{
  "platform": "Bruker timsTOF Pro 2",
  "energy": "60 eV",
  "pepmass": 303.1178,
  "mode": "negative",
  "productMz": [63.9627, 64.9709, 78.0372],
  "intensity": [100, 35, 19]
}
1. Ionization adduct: [M-H]-
2. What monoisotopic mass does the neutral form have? 304.1245
3. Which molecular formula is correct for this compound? C16H20N2O2S
4. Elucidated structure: Cc1cc(C)c(C)c(S(=O)(=O)NCc2cccnc2)c1C
5. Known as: 2,3,5,6-tetramethyl-N-[(pyridin-3-yl)methyl]benzene-1-sulfonamide
